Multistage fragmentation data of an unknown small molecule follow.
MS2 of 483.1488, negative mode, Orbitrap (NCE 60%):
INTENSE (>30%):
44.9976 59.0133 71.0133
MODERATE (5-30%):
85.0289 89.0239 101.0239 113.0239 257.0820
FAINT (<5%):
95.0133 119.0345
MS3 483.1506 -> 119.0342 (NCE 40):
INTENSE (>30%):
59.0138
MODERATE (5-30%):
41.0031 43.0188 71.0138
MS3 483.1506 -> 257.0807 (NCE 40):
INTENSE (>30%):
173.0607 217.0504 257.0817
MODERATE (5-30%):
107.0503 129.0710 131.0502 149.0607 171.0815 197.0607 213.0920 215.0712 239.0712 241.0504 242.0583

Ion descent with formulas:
C22H27O12- -(C18H20O8)-> C4H7O4-
C22H27O12- -(C7H14O8)-> C15H13O4-
adduct	[M+HCOO]-
formula	C21H26O10
class	Organoheterocyclic compounds > Benzopyrans
np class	Polyketides > Chromanes
smiles	C1(OC2OC(CO)C(O)C(O)C2O)Cc2c(cc3oc(C)cc(=O)c3c2O)OC1(C)C
name	sec-o-Glucosylhamaudol
